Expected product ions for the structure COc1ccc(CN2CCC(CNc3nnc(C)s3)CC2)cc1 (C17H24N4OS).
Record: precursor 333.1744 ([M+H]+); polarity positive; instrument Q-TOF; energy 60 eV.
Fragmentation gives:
121.0656	100 "C8H9O+"
77.0395	15 "C6H5+"
91.0549	12 "C7H7+"
78.0470	11 "C6H6+"
106.0419	5
